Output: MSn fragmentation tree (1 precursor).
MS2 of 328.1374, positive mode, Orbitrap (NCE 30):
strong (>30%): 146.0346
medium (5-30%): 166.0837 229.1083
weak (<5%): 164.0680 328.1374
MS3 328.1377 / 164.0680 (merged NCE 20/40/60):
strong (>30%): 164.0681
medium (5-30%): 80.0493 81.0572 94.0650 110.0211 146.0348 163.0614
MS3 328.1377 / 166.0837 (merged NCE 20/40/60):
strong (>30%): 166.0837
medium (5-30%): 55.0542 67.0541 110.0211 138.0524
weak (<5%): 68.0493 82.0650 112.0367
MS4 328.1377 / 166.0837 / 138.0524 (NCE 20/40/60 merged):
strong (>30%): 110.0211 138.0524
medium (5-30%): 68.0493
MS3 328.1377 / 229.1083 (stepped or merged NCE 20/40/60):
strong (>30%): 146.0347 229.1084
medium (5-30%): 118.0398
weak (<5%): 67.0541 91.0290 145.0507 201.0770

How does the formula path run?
C14H17F3N5O+, minus C7H8N4O gives C7H9F3N+
C14H17F3N5O+, minus C7H6N4O gives C7H11F3N+, minus C2H4 gives C5H7F3N+
C14H17F3N5O+, minus C2H4F3N gives C12H13N4O+
Ion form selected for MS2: [M+H]+
Suggest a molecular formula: C14H16F3N5O
Best-matching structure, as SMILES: O=C(NC1CCN(CC(F)(F)F)CC1)c1cnn2ccncc12
